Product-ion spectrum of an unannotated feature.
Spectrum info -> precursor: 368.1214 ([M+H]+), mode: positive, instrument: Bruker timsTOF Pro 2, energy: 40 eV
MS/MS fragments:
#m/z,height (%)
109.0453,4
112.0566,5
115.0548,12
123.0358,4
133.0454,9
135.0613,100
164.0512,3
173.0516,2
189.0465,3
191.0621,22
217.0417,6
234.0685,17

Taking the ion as [M+H]+, the neutral mass is 368.1214 - 1.0073 = 367.1141 Da.
10 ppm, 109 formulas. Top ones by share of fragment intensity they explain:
C13H15F2N9S +0.6 ppm, 100%
C17H16F3N3O3 -0.7 ppm, 100%
C20H15F2N3O2 +2.4 ppm, 100%
C12H14FN9O4 -3.1 ppm, 100%
Coverage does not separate C20H15F2N3O2 from C13H15F2N9S; the formula is C20H15F2N3O2 (+2.4 ppm, RDBE 14).
Sub-formulas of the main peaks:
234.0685 C11H9FN3O2+, loss of C9H7F
217.0417 C11H6FN2O2+, loss of C9H10FN
109.0453 C7H6F+, loss of C13H10FN3O2; fluorobenzyl
The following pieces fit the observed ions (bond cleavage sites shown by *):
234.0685 *NC(=O)c1ccc(=O)n(-c2ccccc2F)n1
217.0417 *C(=O)c1ccc(=O)n(-c2ccccc2F)n1
109.0453 *Cc1ccc(F)cc1*
These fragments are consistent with N-(6-fluoro-2,3-dihydro-1H-inden-1-yl)-1-(2-fluorophenyl)-6-oxo-1,6-dihydropyridazine-3-carboxamide, C20H15F2N3O2 (O=C(NC1CCc2ccc(F)cc21)c1ccc(=O)n(-c2ccccc2F)n1).
